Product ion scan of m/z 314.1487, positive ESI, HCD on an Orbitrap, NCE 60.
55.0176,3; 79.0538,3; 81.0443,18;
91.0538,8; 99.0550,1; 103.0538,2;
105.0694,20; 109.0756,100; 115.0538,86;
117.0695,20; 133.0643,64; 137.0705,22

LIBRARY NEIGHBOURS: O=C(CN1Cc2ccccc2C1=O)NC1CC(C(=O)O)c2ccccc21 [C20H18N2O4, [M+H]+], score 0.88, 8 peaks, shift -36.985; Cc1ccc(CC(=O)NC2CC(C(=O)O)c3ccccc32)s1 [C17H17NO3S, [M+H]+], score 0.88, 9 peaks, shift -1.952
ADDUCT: [M+H]+
CANDIDATE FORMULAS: C13H23F3NO2P (-1.4 ppm), C15H21F2N3S (-3.2 ppm), C10H24N3O6P (+3.7 ppm), C17H19N3O3 (-3.9 ppm), C9H21ClFN7O2 (-4.8 ppm); 18 CHNOPSFCl formulas within 5 ppm
FORMULA: C17H19N3O3
FRAGMENTS: 137.0705 C7H9N2O+; 133.0643 C9H9O+; 117.0695 C9H9+; 115.0538 C9H7+; 109.0756 C6H9N2+; 105.0694 C8H9+; 91.0538 C7H7+; 81.0443 C4H5N2+
DIAGNOSTIC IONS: 91.0538 = benzyl/tropylium
SMILES: CCn1ccc(CC(=O)NC2CC(C(=O)O)c3ccccc32)n1
